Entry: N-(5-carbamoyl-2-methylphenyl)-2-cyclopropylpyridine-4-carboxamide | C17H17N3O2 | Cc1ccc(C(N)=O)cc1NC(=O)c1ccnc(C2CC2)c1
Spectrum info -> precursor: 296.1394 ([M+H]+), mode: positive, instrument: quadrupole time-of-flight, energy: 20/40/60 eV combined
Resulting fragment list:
Large [above 30% of base peak]: 279.114 [C17H15N2O2+] 296.140 [C17H18N3O2+] 118.066 [C8H8N+] 119.073 [C8H9N+] | Medium [5-30%]: 91.055 [C7H7+] 146.061 [C9H8NO+] 117.058 [C8H7N+] 251.119 [C16H15N2O+] 235.087 [C15H11N2O+] 104.050 [C7H6N+]
CCS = 167.6
